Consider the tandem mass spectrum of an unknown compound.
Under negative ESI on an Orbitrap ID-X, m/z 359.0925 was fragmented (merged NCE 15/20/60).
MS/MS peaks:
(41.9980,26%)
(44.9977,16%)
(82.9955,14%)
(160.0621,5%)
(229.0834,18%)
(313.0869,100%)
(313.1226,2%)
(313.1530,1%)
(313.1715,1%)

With [M+HCOO]- as the ion type, we get M = 359.0925 - 44.9982 = 314.0943.
Formula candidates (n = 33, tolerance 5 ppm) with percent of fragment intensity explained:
C12H16FN4O3P -0.3 ppm, 88%
C13H16ClFN4O2 -0.9 ppm, 88%
C10H19FN2O6S -1.6 ppm, 95%
C14H14N6OS -2.2 ppm, 98%
C8H13F3N6O4 -2.4 ppm, 88%
Formula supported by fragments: C14H14N6OS, -2.2 ppm, RDBE 11.
Identify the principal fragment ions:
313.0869 C14H13N6OS-, loss of formic acid from the adduct (CH2O2)
229.0834 C10H9N6O-, loss of C5H6O2S
160.0621 C7H6N5-, loss of C8H9NO3S
82.9955 C4H3S-, loss of C11H12N6O3
41.9980 CNO-, loss of C14H15N5O2S; cyanate
Pretty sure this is O=C(NCCNc1ccc(-n2cccn2)nn1)c1cccs1 - formula checks out as C14H14N6OS.
